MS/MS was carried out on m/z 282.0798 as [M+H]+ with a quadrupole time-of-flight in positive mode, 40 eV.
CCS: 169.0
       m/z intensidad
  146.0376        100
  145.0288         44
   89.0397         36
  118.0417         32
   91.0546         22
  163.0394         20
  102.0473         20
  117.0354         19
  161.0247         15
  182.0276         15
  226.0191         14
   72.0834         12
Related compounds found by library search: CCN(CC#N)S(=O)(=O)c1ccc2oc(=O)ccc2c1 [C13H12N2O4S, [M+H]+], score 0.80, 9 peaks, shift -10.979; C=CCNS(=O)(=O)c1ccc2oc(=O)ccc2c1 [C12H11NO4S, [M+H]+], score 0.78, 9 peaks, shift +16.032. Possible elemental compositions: C7H14F3NO7 (+1.0 ppm), C13H15NO4S (+1.2 ppm), C8H10F3N5O3 (-3.7 ppm), C15H17Cl2N (-4.6 ppm), C11H12FN5OS (-7.6 ppm); 31 CHNOPSFCl formulas within 10 ppm. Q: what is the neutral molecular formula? C13H15NO4S. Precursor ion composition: C13H16NO4S+. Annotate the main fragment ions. 226.0191 C9H8NO4S+, 182.0276 C8H8NO2S+, 146.0376 C9H6O2+, 145.0288 C9H5O2+, 118.0417 C8H6O+, 102.0473 C8H6+. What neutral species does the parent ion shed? C4H8 (butene) to 226.0191. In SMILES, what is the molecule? CC(C)CNS(=O)(=O)c1ccc2oc(=O)ccc2c1.
